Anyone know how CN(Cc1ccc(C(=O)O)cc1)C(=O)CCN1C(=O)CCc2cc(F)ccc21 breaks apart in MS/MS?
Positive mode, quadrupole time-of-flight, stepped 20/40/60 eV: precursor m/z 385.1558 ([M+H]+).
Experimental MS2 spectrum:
large [over 30%]:
220.0773 / 150.0721 / 178.0671 / 166.0677
medium [5 to 30%]:
385.1568 / 135.0464 / 130.0662
small [up to 5%]:
107.0499
